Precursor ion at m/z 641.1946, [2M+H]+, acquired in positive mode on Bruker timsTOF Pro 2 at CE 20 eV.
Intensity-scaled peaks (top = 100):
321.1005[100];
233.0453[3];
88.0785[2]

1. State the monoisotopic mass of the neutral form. 320.0928
2. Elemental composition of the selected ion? C32H35Cl2N4O6+
3. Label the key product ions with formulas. 321.1005 C16H18ClN2O3+
4. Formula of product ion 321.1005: C16H18ClN2O3+
5. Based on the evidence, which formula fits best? C16H17ClN2O3
6. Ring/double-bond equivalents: 9
7. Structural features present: amide; alcohol; benzene ring; pyridine; aryl chloride
8. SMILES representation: CC(CO)(CO)NC(=O)c1cc(-c2ccccn2)ccc1Cl
